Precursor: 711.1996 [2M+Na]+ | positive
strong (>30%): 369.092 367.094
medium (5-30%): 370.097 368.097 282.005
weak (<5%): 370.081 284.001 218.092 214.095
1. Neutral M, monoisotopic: 344.1040
2. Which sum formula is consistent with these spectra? C17H17ClN4O2
3. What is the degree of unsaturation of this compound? 11
4. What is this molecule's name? N-(4-chlorophenyl)-3-(3-methylpyrrolidine-1-carbonyl)pyrazine-2-carboxamide
5. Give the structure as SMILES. CC1CCN(C(=O)c2nccnc2C(=O)Nc2ccc(Cl)cc2)C1
6. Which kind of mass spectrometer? Bruker timsTOF Pro 2
7. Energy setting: 60 eV
8. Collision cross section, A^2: 257.0
